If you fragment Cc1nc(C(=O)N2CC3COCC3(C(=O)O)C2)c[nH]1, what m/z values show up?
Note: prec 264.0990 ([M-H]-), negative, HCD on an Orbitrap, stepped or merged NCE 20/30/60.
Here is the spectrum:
#,mz,Intensity,label
1,41.9981,12,CNO-
2,80.0500,3,C5H6N-
3,81.0453,39,C4H5N2-
4,124.0512,14,C5H6N3O-
5,156.0661,37,C7H10NO3-
6,190.0981,33,C10H12N3O-
7,202.0983,3,C11H12N3O-
8,220.1089,28,C11H14N3O2-
9,264.0991,100,C12H14N3O4-
